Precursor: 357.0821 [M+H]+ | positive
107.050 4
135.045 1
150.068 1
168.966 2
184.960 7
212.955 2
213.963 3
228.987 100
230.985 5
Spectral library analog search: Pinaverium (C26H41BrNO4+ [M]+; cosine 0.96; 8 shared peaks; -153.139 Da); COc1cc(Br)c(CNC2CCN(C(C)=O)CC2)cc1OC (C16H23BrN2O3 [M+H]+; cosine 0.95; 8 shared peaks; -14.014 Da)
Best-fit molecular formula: C15H21BrN2O3
Formula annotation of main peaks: 228.987 C9H10BrO2+, 184.960 C7H6BrO+, 107.050 C7H7O+
Product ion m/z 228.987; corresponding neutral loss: C6H12N2O
Structural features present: lactam; methoxy; secondary amine; benzene ring; aryl bromide
Chemical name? 3-{[(2-bromo-4,5-dimethoxyphenyl)methyl]amino}azepan-2-one
SMILES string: COc1cc(Br)c(CNC2CCCCNC2=O)cc1OC
Which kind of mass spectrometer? Bruker timsTOF Pro 2
CE: 40 eV
CCS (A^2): 174.8
